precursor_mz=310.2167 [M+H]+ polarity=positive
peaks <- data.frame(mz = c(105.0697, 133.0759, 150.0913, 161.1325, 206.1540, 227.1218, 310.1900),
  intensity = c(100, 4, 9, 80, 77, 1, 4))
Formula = C21H27NO
Fragments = 206.1540 C13H20NO+; 161.1325 C12H17+; 150.0913 C9H12NO+; 105.0697 C8H9+
Smiles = CC(C)Cc1ccc(C(C)C(=O)NC(C)c2ccccc2)cc1
Instrument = Orbitrap ID-X
Collision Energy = NCE 30
